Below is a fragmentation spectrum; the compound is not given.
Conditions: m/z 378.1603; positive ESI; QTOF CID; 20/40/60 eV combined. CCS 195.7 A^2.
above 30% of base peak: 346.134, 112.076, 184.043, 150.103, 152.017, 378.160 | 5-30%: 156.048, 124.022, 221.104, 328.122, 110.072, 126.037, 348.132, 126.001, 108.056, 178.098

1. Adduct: [M+H]+
2. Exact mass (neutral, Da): 377.1522
3. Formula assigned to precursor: C17H24N5O3S+
4. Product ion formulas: 346.134 C16H20N5O2S+, 184.043 C8H10NO2S+, 156.048 C7H10NOS+, 152.017 C7H6NOS+, 150.103 C8H12N3+
5. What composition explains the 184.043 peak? C8H10NO2S+
6. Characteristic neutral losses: CH4O (methanol) to 346.134
7. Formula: C17H23N5O3S
8. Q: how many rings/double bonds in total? 9
9. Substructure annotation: amide; lactam; methoxy; pyrazole; thiazole
10. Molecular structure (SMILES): COC(C)c1nc(C)c(C(=O)NC2CCCN(c3ccn(C)n3)C2=O)s1
